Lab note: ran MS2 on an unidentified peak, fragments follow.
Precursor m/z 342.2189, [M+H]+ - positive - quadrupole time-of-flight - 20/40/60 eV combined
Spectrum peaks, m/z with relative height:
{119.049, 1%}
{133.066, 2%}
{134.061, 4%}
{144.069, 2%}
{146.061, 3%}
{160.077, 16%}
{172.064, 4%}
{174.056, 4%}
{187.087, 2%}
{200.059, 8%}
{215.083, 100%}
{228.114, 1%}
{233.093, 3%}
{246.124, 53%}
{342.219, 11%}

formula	C20H27N3O2
smiles	COc1cccc(-c2nc(C(=O)N(C)C3CCCCCC3)c(C)[nH]2)c1
